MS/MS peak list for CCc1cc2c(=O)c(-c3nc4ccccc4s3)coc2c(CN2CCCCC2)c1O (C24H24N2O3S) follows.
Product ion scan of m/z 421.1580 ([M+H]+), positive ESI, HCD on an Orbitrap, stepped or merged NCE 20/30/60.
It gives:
low abundance | 58.0648,69.0697,105.0697,133.0647,161.0596,265.0558,280.0792,292.0429,294.0584,308.0743
less abundant | 160.0214,177.0547,421.1578
abundant | 86.0960,336.0686
